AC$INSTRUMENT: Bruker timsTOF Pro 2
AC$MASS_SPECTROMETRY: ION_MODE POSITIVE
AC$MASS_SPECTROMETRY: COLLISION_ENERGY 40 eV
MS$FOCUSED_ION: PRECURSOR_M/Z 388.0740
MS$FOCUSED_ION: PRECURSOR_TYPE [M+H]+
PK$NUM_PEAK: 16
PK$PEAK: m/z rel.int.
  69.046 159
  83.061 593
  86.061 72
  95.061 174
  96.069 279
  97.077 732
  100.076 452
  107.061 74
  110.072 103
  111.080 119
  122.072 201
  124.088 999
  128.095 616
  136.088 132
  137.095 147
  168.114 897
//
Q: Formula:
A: C15H18ClN3O5S
Q: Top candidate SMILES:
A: COCCn1nc(C)c(NS(=O)(=O)c2ccc(C(=O)O)c(Cl)c2)c1C
